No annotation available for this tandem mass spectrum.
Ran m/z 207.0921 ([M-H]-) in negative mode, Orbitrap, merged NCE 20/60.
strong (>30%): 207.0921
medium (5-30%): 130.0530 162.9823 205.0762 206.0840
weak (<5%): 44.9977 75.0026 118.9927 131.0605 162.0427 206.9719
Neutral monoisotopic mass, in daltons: 208.1000. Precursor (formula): C14H11N2-. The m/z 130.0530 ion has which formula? C8H6N2-. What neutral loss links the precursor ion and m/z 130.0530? C6H5. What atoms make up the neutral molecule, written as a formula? C14H12N2. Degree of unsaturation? 10. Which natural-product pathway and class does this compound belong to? Alkaloids; Anthranilic acid alkaloids; Phenazine alkaloids. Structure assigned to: Bendazol. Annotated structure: c1ccc(Cc2nc3ccccc3[nH]2)cc1.
